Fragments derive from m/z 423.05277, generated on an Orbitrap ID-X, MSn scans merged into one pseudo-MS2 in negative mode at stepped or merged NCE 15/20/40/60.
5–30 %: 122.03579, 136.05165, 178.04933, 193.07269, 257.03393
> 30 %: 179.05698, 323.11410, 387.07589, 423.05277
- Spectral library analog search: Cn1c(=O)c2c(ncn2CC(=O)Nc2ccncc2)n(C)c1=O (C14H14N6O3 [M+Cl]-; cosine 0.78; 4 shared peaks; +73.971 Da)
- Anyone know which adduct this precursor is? [M+Cl]-
- Monoisotopic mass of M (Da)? 388.0841
- Formula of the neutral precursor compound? C17H16N4O5S
- Annotate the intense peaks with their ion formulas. 387.07589 C17H15N4O5S-, 193.07269 C8H9N4O2-, 179.05698 C7H7N4O2-, 178.04933 C7H6N4O2-
- List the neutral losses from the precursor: ClH (hydrogen chloride) to 387.07589
- 2D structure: C(C#Cc1cccc(O)c1)n1c(=O)n(C)c(=O)c2c1nc(S(C)(=O)=O)n2C
